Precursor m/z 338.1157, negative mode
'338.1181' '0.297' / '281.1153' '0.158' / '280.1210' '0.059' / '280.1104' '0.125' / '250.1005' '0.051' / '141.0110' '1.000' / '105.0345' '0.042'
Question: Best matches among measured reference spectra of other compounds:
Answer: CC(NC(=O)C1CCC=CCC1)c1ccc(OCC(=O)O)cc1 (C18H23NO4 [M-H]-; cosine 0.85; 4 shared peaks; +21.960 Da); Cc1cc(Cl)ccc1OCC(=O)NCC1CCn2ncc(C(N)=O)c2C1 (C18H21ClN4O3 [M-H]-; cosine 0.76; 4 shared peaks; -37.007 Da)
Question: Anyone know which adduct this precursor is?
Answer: [M-H]-
Question: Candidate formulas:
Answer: C17H22ClNO4 (-2.2 ppm), C10H21N5O6S (+5.1 ppm), C15H21N3O4S (-6.8 ppm), C19H18FN3S (+7.2 ppm), C11H14FN9O3 (+7.7 ppm); 59 CHNOPSFCl formulas within 10 ppm
Question: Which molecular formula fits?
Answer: C17H22ClNO4
Question: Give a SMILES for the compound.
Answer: Cc1cc(Cl)ccc1OCC(=O)NCC1CC2CC1C(O)C2O
Question: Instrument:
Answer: Bruker timsTOF Pro 2
Question: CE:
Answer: 20/40/60 eV combined
Question: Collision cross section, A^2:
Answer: 178.8
